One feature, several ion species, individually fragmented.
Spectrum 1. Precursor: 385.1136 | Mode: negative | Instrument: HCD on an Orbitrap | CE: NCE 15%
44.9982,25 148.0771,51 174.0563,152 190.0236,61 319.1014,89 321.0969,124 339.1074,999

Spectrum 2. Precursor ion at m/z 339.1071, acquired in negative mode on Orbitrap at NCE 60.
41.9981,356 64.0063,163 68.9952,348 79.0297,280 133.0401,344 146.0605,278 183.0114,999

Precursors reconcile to 340.1154 from 385.1136 as [M+HCOO]-, 340.1144 from 339.1071 as [M-H]-.
- Which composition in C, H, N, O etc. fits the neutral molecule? C15H15F3N4O2
- Formula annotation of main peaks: from the [M+HCOO]- precursor, 339.1074 C15H14F3N4O2-, 321.0969 C15H12F3N4O-, 319.1014 C15H13F2N4O2-, 190.0236 C6H3F3N3O-, 174.0563 C10H8NO2-
- Predicted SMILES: O=C(Nc1cnn(CC(F)(F)F)c1)NC1c2ccccc2CC1O
